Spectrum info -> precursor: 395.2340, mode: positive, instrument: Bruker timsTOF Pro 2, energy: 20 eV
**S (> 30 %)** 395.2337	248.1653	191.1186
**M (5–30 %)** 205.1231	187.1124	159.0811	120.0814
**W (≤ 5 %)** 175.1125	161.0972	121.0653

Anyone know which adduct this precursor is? [M+H]+. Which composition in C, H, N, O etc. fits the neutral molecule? C24H30N2O3. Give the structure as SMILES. COc1ccc(C2(CNC(C)C(=O)N3CCc4ccccc43)CCOCC2)cc1.
